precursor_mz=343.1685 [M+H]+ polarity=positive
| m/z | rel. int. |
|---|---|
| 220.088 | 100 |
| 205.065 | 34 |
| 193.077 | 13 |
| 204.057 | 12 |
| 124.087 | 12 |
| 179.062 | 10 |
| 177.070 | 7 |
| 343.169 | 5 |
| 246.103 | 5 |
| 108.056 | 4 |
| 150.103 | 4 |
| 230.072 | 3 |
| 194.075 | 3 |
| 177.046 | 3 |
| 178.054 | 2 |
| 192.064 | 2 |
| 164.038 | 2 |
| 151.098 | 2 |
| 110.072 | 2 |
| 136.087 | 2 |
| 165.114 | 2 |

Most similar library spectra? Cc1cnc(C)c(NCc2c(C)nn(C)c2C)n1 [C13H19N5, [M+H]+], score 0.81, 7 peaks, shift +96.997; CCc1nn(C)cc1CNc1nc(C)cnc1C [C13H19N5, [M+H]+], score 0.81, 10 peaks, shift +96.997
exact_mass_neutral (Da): 342.1604
Composition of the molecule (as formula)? C17H19FN6O
Functional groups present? methoxy, benzene ring, piperazine, pyrazole, pyrimidine, aryl fluoride
Resolved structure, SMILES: COc1cc2c(N3CCN(c4cc(C)[nH]n4)CC3)ncnc2cc1F
Instrument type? Bruker timsTOF Pro 2
Which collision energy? 40 eV
CCS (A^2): 182.6
